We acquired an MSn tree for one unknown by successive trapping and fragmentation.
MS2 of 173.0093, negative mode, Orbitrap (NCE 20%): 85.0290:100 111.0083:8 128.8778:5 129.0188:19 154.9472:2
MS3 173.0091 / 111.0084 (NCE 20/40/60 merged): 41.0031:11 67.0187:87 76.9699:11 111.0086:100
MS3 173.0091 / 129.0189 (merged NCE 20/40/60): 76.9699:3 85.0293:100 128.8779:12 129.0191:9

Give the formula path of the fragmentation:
C6H5O6-, minus CH2O3 gives C5H3O3-
C6H5O6-, minus CO2 gives C5H5O4-
{"adduct": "[M-H]-", "formula": "C6H6O6", "class": "Tricarboxylic acids and derivatives", "smiles": "O=C(O)C=C(CC(=O)O)C(=O)O", "reported_from": "Oryza sativa, Homo sapiens, among others"}
